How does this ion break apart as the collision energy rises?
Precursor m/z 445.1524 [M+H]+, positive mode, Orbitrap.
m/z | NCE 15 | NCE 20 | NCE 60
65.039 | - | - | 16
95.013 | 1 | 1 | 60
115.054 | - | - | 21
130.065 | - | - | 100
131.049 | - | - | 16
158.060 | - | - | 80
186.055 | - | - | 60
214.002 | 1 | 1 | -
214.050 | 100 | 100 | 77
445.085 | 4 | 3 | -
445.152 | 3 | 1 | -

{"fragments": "186.055 C11H8NO2+, 158.060 C10H8NO+, 131.049 C9H7O+, 130.065 C9H8N+, 115.054 C9H7+, 95.013 C5H3O2+, 65.039 C5H5+", "formula": "C24H20N4O5", "smiles": "CCCN1C(=O)COc2ccc(-c3noc(-c4cccc(NC(=O)c5ccco5)c4)n3)cc21", "name": "N-{3-[3-(3-OXO-4-PROPYL-3,4-DIHYDRO-2H-1,4-BENZOXAZIN-6-YL)-1,2,4-OXADIAZOL-5-YL]PHENYL}FURAN-2-CARBOXAMIDE"}
